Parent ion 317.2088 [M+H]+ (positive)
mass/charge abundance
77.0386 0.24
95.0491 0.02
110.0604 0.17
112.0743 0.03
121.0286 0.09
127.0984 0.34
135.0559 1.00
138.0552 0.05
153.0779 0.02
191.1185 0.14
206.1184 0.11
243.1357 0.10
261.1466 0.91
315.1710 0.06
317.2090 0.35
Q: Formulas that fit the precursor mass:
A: C16H24N6O (+1.2 ppm), C16H32N2S2 (+2.6 ppm), C15H28N2O5 (+5.4 ppm), C13H28N6OS (-9.5 ppm); 17 CHNOPSFCl formulas within 10 ppm
Q: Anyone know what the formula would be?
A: C16H24N6O
Q: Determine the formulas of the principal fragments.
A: 261.1466 C12H17N6O+; 135.0559 C7H7N2O+; 127.0984 C5H11N4+
Q: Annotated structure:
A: CC(C)c1nnc(NC(=O)c2cc(C3CC3)n(C(C)(C)C)n2)[nH]1
Q: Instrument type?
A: Bruker timsTOF Pro 2
Q: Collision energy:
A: 20/40/60 eV combined
Q: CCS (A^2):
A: 186.1
